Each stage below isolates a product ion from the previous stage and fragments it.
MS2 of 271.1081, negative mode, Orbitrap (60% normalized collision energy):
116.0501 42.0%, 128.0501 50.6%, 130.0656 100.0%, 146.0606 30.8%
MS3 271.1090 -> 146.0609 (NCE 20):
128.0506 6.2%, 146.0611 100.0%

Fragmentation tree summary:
C15H15N2O3- -(C6H7NO2)-> C9H8NO-
In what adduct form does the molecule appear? [M-H]-
Elemental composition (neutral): C15H16N2O3
Structure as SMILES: O=C(O)c1cn(CC(=O)N2CCCC2)c2ccccc12
